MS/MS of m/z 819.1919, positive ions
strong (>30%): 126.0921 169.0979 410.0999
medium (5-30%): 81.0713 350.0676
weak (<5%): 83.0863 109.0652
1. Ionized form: [2M+H]+
2. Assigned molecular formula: C15H18F3N3O5S
3. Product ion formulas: 126.0921 C7H12NO+, 109.0652 C7H9O+, 81.0713 C6H9+
4. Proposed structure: NC(=O)NC(=O)C1CCC(NS(=O)(=O)c2cccc(OC(F)(F)F)c2)CC1
5. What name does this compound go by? {4-[3-(trifluoromethoxy)benzenesulfonamido]cyclohexanecarbonyl}urea
6. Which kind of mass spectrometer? Bruker timsTOF Pro 2
7. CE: 20/40/60 eV combined
8. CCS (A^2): 266.6
